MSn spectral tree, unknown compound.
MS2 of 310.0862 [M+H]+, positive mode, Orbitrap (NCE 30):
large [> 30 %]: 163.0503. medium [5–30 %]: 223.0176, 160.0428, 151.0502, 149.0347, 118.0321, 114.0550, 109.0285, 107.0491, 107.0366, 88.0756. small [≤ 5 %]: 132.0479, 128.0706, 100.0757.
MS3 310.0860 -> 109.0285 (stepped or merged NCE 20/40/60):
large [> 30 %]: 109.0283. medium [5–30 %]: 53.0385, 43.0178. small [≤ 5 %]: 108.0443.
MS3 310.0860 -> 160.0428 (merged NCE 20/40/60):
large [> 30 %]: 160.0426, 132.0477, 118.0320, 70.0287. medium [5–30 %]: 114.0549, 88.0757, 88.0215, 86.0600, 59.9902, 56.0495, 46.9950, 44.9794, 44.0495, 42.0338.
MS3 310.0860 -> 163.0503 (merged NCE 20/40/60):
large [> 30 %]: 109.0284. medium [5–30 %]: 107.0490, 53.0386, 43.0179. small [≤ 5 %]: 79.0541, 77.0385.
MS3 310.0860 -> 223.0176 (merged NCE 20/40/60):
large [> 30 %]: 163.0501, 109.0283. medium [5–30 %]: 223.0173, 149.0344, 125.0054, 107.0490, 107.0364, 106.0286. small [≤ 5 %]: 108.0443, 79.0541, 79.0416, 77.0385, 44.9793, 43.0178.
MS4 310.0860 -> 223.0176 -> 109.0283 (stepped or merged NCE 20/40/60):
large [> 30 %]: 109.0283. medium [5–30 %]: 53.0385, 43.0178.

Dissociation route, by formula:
C13H16N3O4S+ -(C7H11N3O2S)-> C6H5O2+
C13H16N3O4S+ -(C7H6N2O2)-> C6H10NO2S+
C13H16N3O4S+ -(C4H9NO)-> C9H7N2O3S+ -(C3H2N2OS)-> C6H5O2+
formula: C13H15N3O4S
smiles: c1cc(-c2nnc(SCC(=O)N3CCOCC3)o2)c(C)o1
